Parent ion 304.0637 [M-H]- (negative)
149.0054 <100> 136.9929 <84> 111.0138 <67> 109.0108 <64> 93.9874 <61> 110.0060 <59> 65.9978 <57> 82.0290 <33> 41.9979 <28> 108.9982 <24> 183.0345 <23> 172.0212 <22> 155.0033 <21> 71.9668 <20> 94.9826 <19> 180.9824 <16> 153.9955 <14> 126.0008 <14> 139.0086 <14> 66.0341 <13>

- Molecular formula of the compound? C15H15NO4S
- Fragment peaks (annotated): 183.0345 C8H9NO2S-; 172.0212 C10H6NS-; 136.9929 C6H3NOS-; 111.0138 C5H5NS-; 110.0060 C5H4NS-; 109.0108 C6H5S-; 108.9982 C5H3NS-; 41.9979 CNO-
- Are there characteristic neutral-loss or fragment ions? 41.9979 = cyanate
- Contained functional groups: ester, benzene ring, pyridine
- Enter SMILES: [nH]1c(C)c(C(=O)OCC)c(O)c(Sc2ccccc2)c1=O
- Which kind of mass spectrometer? Orbitrap ID-X
- Which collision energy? 60% (normalized)
